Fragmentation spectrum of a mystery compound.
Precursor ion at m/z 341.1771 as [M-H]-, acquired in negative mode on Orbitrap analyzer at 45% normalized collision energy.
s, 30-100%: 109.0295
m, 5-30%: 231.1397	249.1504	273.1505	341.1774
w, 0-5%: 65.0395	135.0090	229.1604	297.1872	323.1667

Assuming [M-H]-, subtracting the adduct gives 341.1771 + 1.0073 = 342.1844 Da for the neutral.
A 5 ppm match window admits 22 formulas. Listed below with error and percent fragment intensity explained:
C18H27FO5 +0.4 ppm, 94%
C14H26N6O2S +1.7 ppm, 80%
C21H26O4 +3.7 ppm, 100%
Top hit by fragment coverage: C21H26O4 [+3.7 ppm, RDBE 9]
Sub-formulas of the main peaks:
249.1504 C15H21O3-, loss of C6H4O
231.1397 C15H19O2-, loss of C6H6O2
109.0295 C6H5O2-, loss of C15H20O2
Substructures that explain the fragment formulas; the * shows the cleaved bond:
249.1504 *CCCCCCCCC(=O)c1c(O)cccc1O
231.1397 *C(=O)CCCCCCCCc1ccc(O)cc1
109.0295 *c1c(O)cccc1O
NP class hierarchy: Polyketides / Aromatic polyketides
Top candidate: Malabaricone B, C21H26O4, SMILES O=C(CCCCCCCCc1ccc(O)cc1)c1c(O)cccc1O
